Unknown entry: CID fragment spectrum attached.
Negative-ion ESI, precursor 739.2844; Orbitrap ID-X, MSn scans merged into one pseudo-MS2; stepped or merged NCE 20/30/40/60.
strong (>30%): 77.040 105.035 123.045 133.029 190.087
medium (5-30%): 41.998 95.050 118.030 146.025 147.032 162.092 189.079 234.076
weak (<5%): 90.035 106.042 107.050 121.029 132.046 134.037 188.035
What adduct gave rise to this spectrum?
[M-H]-
Composition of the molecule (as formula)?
C37H48N4O8S2
Inferred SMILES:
CCCCC1(CCCC)CN(c2ccccc2)c2cc(SC)c(OCC(=O)NC(C(=O)NC(CC)C(=O)O)c3ccc(O)cc3)cc2S(=O)(=O)N1
Compound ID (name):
Odevixibat
